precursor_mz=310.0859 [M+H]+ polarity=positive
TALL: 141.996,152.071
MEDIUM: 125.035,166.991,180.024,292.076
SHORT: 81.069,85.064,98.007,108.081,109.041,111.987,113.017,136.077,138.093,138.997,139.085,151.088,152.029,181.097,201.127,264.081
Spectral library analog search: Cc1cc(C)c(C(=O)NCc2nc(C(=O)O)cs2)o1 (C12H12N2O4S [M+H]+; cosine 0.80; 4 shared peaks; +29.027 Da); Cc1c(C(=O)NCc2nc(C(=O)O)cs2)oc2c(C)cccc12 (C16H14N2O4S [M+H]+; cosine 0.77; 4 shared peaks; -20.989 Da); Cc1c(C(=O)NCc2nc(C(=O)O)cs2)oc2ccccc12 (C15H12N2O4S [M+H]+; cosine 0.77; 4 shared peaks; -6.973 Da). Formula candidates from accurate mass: C13H15N3O4S (+1.0 ppm), C11H17F2N3OS2 (+1.7 ppm), C9H11N9O2S (+9.6 ppm); 57 CHNOPSFCl formulas within 10 ppm. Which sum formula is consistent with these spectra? C13H15N3O4S. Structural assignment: CC(C)(C)c1cc(C(=O)NCc2nc(C(=O)O)cs2)no1. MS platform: Bruker timsTOF Pro 2. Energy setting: 40 eV. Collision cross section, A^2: 177.2.
